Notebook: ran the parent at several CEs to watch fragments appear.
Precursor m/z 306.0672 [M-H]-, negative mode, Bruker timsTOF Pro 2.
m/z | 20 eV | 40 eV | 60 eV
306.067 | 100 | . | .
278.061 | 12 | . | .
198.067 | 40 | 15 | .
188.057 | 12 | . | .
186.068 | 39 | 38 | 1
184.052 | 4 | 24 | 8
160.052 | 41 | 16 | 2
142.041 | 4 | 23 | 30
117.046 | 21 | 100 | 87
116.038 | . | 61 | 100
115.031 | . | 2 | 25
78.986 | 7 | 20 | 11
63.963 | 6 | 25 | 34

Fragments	188.057 C8H6N5O-; 78.986 CH3O2S-; 63.963 O2S-
Formula	C12H13N5O3S
Smiles	O=C(NC1CCS(=O)(=O)C1)c1cccc(-n2cnnn2)c1
Name	N-(1,1-dioxo-1lambda6-thiolan-3-yl)-3-(1H-1,2,3,4-tetrazol-1-yl)benzamide
